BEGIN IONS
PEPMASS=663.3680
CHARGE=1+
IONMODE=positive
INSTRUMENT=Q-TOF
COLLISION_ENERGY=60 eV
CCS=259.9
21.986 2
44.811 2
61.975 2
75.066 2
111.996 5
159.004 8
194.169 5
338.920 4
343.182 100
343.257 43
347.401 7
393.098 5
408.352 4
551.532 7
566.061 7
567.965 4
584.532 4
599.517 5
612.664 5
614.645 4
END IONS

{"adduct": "[2M+Na]+", "formula": "C18H25FN2O2", "groups": "amide; secondary amine; benzene ring; pyrrolidine; aryl fluoride", "smiles": "CNCC1CCN(C(=O)c2ccc(F)c(COCC3CC3)c2)C1"}
